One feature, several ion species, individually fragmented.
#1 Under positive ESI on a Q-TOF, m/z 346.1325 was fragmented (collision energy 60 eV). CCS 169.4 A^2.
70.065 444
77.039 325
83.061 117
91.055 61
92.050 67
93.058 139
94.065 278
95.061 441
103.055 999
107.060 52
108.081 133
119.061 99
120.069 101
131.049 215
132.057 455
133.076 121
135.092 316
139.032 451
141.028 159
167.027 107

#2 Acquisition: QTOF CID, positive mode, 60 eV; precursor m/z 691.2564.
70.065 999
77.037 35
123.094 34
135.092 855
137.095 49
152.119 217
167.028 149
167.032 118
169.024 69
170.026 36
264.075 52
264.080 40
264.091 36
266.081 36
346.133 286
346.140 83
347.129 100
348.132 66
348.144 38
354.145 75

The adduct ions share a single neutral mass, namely 345.1252 from 346.1325 as [M+H]+; 345.1246 from 691.2564 as [2M+H]+.
{"formula": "C18H20ClN3O2", "fragments": "from the [2M+H]+ precursor, 264.080 C14H15ClNO2+; 152.119 C8H14N3+; 135.092 C8H11N2+; 77.037 C6H5+; 70.065 C4H8N+", "smiles": "Cn1cc(C2CCCN2C(=O)C2COc3ccc(Cl)cc3C2)cn1"}
